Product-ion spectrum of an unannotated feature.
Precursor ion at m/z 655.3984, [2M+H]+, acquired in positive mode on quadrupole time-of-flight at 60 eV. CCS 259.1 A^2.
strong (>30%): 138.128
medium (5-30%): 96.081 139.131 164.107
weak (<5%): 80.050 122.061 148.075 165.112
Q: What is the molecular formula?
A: C19H25N3O2
Q: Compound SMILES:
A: CC(=O)Nc1cccc(CNC(=O)c2cc(C)n(C(C)C)c2C)c1
Q: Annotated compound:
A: N-[(3-acetamidophenyl)methyl]-2,5-dimethyl-1-(propan-2-yl)-1H-pyrrole-3-carboxamide
